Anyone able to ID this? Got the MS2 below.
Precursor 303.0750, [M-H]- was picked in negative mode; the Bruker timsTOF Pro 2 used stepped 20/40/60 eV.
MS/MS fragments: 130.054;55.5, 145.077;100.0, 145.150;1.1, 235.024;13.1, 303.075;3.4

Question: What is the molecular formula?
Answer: C14H16N4S2
Question: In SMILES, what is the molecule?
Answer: CCc1ccc(Nc2nnc(SCCCC#N)s2)cc1
